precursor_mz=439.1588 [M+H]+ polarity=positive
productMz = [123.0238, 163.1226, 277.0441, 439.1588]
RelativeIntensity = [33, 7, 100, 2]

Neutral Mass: 438.1526
Candidate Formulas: C26H28ClO2P (0.0 ppm), C23H23FN4O2S (-2.4 ppm), C14H26N6O8S (-4.0 ppm); 124 CHNOPSFCl formulas within 5 ppm
Formula: C23H23FN4O2S
Smiles: O=C(Nc1nc(CCC(=O)N2CCN(c3ccccc3)CC2)cs1)c1ccc(F)cc1
Instrument: Orbitrap ID-X
Collision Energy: NCE 30%
